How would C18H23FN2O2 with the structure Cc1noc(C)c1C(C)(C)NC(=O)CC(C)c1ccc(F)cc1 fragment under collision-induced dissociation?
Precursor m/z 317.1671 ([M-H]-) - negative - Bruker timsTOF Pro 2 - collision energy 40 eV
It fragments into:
strong (>30%): 163.056 [C10H8FO-] 180.083 [C10H11FNO-]
medium (5-30%): 136.076 [C8H10NO-] 144.048 148.034 [C9H5FO-]
weak (<5%): 94.031 96.043 142.068
Collision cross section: 176.7
